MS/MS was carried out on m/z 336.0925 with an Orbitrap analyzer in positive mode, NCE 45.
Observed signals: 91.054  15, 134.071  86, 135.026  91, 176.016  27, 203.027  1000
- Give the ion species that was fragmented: [M+H]+
- Mass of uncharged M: 335.0841
- Give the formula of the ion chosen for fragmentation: C17H14N5OS+
- What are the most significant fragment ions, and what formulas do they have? 203.027 C10H7N2OS+, 134.071 C7H8N3+
- formula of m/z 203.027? C10H7N2OS+
- So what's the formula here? C17H13N5OS
- Functional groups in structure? amide, benzene ring, imidazole, thiazole
- Can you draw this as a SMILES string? c1(-c2ccccc2)csc(NC(=O)c2ccc3nc(C)cn3n2)n1
- What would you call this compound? 2-methyl-N-(4-phenyl-1,3-thiazol-2-yl)imidazo[1,2-b]pyridazine-6-carboxamide
